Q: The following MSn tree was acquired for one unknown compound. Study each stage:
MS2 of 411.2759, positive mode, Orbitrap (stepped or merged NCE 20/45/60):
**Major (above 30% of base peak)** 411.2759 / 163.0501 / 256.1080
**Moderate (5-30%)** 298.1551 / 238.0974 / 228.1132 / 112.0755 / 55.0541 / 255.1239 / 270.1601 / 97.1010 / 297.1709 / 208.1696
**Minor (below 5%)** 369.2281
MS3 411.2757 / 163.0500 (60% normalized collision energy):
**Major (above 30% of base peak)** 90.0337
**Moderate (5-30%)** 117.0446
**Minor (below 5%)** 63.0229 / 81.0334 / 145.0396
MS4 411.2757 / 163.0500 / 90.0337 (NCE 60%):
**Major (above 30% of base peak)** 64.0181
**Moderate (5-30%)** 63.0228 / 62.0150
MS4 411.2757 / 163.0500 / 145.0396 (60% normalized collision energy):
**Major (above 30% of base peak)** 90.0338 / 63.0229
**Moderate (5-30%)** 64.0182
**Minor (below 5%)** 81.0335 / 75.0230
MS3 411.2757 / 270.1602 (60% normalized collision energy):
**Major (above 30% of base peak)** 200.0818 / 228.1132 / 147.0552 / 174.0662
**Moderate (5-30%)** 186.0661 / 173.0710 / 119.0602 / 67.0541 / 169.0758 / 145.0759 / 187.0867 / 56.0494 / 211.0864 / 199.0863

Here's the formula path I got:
C24H35N4O2+, minus C8H15NO gives C16H20N3O+
Question: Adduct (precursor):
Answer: [M+H]+
Question: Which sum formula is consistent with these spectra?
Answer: C24H34N4O2
Question: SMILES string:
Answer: CCCOc1nc2ccccc2nc1N1CCCC(C(=O)NC2CCCCC2C)C1
